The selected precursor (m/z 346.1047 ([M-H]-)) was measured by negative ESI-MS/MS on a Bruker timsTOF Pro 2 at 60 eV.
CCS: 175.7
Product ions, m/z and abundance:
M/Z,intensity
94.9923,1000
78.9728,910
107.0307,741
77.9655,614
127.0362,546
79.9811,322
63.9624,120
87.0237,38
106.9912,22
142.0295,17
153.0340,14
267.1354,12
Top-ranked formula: C14H19F2N3O3S. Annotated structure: NS(=O)(=O)NCC1CCCN(C(=O)c2ccc(C(F)F)cc2)C1.
